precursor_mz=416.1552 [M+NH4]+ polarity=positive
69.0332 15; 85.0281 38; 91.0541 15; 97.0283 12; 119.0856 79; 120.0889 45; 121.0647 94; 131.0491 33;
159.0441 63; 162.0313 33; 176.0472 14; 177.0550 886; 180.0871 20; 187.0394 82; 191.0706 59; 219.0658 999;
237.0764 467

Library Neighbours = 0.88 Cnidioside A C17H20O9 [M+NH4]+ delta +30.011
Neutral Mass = 398.1213
Formula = C18H22O10
Smiles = COc1c(OC2OC(CO)C(O)C(O)C2O)c(CCC(=O)O)cc2ccoc12
Name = Cnidioside B
Instrument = Orbitrap ID-X
Collision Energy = NCE 15/20/60 merged
